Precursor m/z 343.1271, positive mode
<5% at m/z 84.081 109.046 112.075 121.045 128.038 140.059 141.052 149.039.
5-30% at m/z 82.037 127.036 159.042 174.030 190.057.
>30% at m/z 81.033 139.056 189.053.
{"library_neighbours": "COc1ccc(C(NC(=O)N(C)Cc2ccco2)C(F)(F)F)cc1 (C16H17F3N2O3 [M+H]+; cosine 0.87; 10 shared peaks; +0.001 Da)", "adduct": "[M+H]+", "formula": "C16H17F3N2O3", "fragments": "189.053 C9H8F3O+, 139.056 C8H8FO+, 81.033 C5H5O+", "groups": "methoxy; urea; benzene ring; furan; aryl fluoride", "smiles": "c1ccoc1CN(C)C(=O)NC(c1ccc(OC)c(F)c1)C(F)F", "instrument": "Bruker timsTOF Pro 2", "collision_energy": "40 eV", "ccs": "173.1"}
